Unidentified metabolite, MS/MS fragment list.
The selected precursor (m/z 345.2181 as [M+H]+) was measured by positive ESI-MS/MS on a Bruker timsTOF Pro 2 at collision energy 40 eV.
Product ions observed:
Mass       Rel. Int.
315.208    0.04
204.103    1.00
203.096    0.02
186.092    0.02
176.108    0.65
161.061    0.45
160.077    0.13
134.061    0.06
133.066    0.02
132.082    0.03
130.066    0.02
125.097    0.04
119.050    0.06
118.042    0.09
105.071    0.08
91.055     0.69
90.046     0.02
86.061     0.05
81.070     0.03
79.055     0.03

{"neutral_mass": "344.2100", "precursor_ion": "C20H29N2O3+", "fragments": "204.103 C12H14NO2+, 176.108 C11H14NO+, 91.055 C7H7+", "diagnostic_ions": "91.055 = benzyl/tropylium", "formula": "C20H28N2O3", "rdbe": "8", "groups": "amide; secondary amine; benzene ring; morpholine", "smiles": "O=C(c1ccc(CNC2CCOC23CCCC3)cc1)N1CCOCC1", "name": "N-{[4-(morpholine-4-carbonyl)phenyl]methyl}-1-oxaspiro[4.4]nonan-4-amine"}
